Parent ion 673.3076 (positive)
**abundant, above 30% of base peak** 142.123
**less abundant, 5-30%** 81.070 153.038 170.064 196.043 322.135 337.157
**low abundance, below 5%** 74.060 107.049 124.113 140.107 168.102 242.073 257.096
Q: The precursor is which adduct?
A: [2M+H]+
Q: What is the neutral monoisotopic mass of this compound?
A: 336.1508
Q: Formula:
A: C17H24N2O3S
Q: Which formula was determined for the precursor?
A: C34H49N4O6S2+
Q: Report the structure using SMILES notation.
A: CS(=O)c1ccc(CNC(=O)N2CCOC3(CCCC3)C2)cc1
Q: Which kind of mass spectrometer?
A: Bruker timsTOF Pro 2
Q: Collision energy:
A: 60 eV
Q: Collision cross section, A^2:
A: 250.8
